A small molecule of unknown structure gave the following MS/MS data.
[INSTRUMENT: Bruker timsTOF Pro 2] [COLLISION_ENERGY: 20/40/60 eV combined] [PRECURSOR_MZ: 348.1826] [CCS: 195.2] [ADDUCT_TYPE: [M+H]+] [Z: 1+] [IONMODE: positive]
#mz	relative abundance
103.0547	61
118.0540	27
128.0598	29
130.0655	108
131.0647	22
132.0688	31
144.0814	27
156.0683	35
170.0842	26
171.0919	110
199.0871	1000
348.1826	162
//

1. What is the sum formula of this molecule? C20H21N5O
2. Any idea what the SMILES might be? Cc1cc(C)n(-c2ccc(C(=O)N3CCC(c4ncccn4)C3)cc2)n1
